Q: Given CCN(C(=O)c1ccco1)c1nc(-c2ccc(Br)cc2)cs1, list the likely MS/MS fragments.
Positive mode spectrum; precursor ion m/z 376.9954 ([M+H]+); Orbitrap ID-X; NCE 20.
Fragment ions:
94.0286;17
95.0126;5
122.0599;70
175.0088;6
253.9271;3
280.9382;6
308.9694;8
376.9950;100
